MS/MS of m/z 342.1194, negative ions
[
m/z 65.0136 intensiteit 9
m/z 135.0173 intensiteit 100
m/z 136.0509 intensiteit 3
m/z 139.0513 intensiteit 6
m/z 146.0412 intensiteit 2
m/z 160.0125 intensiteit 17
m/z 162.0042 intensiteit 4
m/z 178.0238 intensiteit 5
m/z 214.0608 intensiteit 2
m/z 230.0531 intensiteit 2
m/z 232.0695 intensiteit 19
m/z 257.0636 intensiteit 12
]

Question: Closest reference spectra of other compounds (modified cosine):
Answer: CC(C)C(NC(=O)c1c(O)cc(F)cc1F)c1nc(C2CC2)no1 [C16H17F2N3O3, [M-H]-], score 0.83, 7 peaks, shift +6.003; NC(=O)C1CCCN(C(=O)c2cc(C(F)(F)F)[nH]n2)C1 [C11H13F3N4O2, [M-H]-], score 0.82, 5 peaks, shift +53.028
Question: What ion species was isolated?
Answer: [M-H]-
Question: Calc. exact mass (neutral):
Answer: 343.1256
Question: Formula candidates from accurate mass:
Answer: C11H26ClN5OS2 (-0.2 ppm), C18H24Cl2FN (-0.9 ppm), C14H16F3N5O2 (+3.1 ppm), C8H18F5N5O4 (-3.6 ppm); 59 CHNOPSFCl formulas within 10 ppm
Question: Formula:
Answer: C14H16F3N5O2
Question: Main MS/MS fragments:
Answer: 178.0238 C5H3F3N3O-; 160.0125 C5HF3N3-; 135.0173 C4H2F3N2-; 65.0136 C3HN2-
Question: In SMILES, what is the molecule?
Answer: CC(C)C(NC(=O)c1cc(C(F)(F)F)n[nH]1)c1nc(C2CC2)no1
Question: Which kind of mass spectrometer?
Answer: Bruker timsTOF Pro 2
Question: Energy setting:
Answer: 40 eV
Question: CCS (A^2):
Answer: 195.8
